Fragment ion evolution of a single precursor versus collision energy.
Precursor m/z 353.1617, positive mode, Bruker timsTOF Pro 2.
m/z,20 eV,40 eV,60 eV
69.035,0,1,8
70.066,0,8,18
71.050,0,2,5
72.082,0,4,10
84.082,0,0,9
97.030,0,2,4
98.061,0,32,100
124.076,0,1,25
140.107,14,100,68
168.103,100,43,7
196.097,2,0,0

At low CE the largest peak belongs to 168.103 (C9H14NO2+); by high CE, 98.061 (C5H8NO+) is largest.
ADDUCT	[M+H]+
FRAGMENTS	168.103 C9H14NO2+, 140.107 C8H14NO+, 124.076 C7H10NO+, 98.061 C5H8NO+, 70.066 C4H8N+
FORMULA	C19H20N4O3
SMILES	O=C(C1CCC(c2nc(-c3cc4ccccc4[nH]3)no2)O1)N1CCCC1
